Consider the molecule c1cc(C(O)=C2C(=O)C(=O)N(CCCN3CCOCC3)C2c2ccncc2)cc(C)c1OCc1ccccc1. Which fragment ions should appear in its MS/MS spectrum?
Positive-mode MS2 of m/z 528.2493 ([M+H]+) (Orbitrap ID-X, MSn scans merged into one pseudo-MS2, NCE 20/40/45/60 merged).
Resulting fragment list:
{[56.0131,25] C2H2NO+|[65.0386,34] C5H5+|[84.0444,14] C4H6NO+|[91.0542,95] C7H7+|[92.0495,24] C6H6N+|[100.0758,5] C5H10NO+|[119.0604,100] C7H7N2+|[126.0914,16] C7H12NO+|[130.0288,9] C8H4NO+|[147.0918,37] C9H11N2+|[187.0505,12] C10H7N2O2+|[215.0820,7] C12H11N2O2+|[225.0917,26] C15H13O2+|[243.0769,90] C13H11N2O3+|[261.0874,19]|[528.2491,15] C31H34N3O5+}
